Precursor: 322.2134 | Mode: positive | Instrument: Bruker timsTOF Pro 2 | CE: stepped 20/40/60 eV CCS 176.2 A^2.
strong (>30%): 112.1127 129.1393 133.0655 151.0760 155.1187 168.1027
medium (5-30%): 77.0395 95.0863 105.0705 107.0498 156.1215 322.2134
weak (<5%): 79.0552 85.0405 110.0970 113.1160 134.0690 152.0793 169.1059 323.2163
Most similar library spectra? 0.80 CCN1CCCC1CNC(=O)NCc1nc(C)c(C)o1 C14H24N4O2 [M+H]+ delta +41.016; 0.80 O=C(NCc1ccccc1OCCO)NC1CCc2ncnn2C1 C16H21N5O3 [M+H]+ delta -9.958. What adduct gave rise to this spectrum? [M+H]+. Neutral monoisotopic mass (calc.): 321.2052. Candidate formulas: C17H27N3O3 (+2.7 ppm), C15H24FN7 (-5.0 ppm), C11H28N7O2P (+6.0 ppm), C14H31N3O3S (-7.7 ppm), C17H30ClF2N (+8.2 ppm); 15 CHNOPSFCl formulas within 10 ppm. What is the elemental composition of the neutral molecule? C17H27N3O3. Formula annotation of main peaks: 168.1027 C9H14NO2+; 155.1187 C8H15N2O+; 151.0760 C9H11O2+; 133.0655 C9H9O+; 112.1127 C7H14N+. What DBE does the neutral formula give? 6. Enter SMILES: O=C(NCc1ccccc1OCCO)NCC1CCCCCN1.
